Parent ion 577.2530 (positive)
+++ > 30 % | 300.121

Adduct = [2M+Na]+
Formula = C15H19NO4
Fragments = 300.121 C15H19NNaO4+
Instrument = Bruker timsTOF Pro 2
Collision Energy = 20 eV
Ccs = 220.8
